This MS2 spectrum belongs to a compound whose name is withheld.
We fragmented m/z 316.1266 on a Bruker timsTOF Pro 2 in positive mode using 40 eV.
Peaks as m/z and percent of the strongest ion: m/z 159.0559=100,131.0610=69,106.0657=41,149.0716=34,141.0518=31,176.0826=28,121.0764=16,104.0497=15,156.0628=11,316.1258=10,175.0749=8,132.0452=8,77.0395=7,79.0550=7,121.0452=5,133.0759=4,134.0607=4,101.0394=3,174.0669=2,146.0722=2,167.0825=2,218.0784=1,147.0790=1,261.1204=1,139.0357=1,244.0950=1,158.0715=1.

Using [M+H]+, the arithmetic 316.1266 - 1.0073 gives 315.1193 Da for M.
Elemental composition C17H15F2N3O (+3.2 ppm, RDBE 11), picked from 42 formulas within 10 ppm.
Formulas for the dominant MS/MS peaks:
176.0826 C9H10N3O+, loss of C8H6F2
175.0749 C9H9N3O+, loss of C8H7F2
159.0559 C9H7N2O+, loss of C8H9F2N
156.0628 C8H8F2N+, loss of C9H8N2O
141.0518 C8H7F2+, loss of C9H9N3O
Explained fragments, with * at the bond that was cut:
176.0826 *NC(=O)c1ccc2cncn2c1C
175.0749 *NC(=O)c1ccc2cncn2c1C
159.0559 *C(=O)c1ccc2cncn2c1C
156.0628 *NC(C)c1ccc(F)cc1F
Answer: C17H15F2N3O, Cc1c(C(=O)NC(C)c2ccc(F)cc2F)ccc2cncn12
